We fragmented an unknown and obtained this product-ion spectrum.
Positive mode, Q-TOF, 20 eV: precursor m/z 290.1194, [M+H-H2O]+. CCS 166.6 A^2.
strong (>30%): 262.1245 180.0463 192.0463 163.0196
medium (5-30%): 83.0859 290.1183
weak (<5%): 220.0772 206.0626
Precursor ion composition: C16H17FNO3+. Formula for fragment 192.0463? C10H7FNO2+. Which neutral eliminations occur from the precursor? CO (carbon monoxide) to 262.1245. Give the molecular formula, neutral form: C16H18FNO4. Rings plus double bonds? 8. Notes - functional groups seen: carboxylic acid, amide, benzene ring, furan, aryl fluoride. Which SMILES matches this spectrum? O=C(O)C(CC)(CC)CNC(=O)c1cc2cccc(F)c2o1.
